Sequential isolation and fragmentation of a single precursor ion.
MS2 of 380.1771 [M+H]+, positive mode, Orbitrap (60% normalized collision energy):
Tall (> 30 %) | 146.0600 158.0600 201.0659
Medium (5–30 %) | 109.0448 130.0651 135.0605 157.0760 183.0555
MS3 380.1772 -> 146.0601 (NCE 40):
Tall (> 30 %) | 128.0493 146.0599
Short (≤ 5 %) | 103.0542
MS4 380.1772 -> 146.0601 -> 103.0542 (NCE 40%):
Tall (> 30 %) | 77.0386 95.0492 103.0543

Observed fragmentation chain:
C22H23FN3O2+ -(C13H15FN2O)-> C9H8NO+ -(CHNO)-> C8H7+
Candidate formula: C22H22FN3O2. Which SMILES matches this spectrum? O=C(NCc1c[nH]c(=O)c2ccccc12)N1CCCCC1c1ccc(F)cc1.
